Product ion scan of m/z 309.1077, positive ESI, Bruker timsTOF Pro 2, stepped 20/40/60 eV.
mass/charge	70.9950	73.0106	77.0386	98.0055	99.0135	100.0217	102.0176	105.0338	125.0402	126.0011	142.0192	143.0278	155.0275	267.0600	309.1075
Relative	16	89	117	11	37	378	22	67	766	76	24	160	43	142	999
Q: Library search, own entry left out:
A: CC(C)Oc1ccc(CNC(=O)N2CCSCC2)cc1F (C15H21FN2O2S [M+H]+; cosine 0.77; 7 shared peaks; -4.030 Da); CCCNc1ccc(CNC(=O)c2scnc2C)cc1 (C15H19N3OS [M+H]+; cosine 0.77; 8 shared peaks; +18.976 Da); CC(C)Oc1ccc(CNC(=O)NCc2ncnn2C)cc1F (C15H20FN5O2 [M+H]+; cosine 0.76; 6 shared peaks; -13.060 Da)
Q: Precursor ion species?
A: [M+H]+
Q: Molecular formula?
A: C15H17FN2O2S
Q: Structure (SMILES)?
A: c1cc(CNC(=O)c2scnc2C)cc(F)c1OC(C)C
Q: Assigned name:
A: N-{[3-fluoro-4-(propan-2-yloxy)phenyl]methyl}-4-methyl-1,3-thiazole-5-carboxamide
